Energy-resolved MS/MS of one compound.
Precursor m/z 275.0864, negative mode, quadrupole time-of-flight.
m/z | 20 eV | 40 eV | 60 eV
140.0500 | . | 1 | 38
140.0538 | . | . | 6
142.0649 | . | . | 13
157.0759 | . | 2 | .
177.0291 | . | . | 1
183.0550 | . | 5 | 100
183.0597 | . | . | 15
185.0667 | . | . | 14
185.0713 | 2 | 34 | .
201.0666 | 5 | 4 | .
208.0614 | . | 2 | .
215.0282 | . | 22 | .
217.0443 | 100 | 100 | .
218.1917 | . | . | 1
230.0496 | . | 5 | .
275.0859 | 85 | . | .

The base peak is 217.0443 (C11H9N2OS-) when the collision energy is low and 183.0550 (C11H7N2O-) when it is high.
{"adduct": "[M-H]-", "fragments": "217.0443 C11H9N2OS-; 215.0282 C11H7N2OS-; 185.0713 C11H9N2O-; 183.0597 C8H11N2OS-; 183.0550 C11H7N2O-", "formula": "C14H16N2O2S", "smiles": "Cc1c(-c2ccccc2)[nH]c(SCCCO)nc1=O"}
